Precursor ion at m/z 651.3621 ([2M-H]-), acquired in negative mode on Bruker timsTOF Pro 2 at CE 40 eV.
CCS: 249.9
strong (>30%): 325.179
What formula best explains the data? C17H22N6O. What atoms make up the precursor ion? C34H43N12O2-. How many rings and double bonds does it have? 10.
